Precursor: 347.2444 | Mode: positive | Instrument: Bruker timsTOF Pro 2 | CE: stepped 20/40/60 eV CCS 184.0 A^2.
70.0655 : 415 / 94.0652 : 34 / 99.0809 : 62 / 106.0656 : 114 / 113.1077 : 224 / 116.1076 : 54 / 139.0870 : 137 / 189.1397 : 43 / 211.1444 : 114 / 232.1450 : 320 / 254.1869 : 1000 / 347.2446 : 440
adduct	[M+H]+
formula	C19H30N4O2
fragments	254.1869 C13H24N3O2+, 232.1450 C13H18N3O+, 70.0655 C4H8N+
smiles	CC(NC(=O)NC1CCN(CCc2ccncc2)CC1)C1CCCO1
